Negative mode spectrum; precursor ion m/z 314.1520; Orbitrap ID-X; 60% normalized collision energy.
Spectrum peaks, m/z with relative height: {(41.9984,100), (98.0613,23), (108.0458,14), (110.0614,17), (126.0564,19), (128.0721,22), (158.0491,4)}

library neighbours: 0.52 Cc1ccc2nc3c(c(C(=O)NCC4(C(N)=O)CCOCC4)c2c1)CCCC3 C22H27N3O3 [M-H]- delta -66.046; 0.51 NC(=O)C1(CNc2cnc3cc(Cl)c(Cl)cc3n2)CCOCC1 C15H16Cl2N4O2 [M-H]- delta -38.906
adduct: [M-H]-
formula: C17H21N3O3
diagnostic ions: 41.9984 = cyanate
smiles: COc1ccc2ccc(NCC3(C(N)=O)CCOCC3)nc2c1
